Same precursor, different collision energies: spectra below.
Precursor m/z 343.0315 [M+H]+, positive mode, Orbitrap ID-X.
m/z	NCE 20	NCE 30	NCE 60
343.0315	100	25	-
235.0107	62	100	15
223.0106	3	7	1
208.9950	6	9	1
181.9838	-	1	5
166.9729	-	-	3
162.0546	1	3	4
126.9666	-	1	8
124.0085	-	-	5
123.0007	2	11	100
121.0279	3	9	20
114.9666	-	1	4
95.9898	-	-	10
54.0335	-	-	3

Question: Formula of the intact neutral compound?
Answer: C15H10N4O2S2
Question: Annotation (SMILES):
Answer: c1(C2COc3ccccc3O2)nnc2sc(-c3cccs3)nn12
